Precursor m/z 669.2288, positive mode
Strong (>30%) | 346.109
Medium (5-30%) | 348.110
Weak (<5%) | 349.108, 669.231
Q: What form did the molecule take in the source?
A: [2M+Na]+
Q: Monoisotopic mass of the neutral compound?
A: 323.1191
Q: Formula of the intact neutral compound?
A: C16H21NO4S
Q: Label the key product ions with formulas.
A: 346.109 C16H21NNaO4S+
Q: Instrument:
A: Bruker timsTOF Pro 2
Q: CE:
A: stepped 20/40/60 eV
Q: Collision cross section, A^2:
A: 261.0
